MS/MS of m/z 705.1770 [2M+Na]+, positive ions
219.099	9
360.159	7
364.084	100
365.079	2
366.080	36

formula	C15H17ClFN3O3
instrument	Bruker timsTOF Pro 2
collision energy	20/40/60 eV combined
ccs	245.6
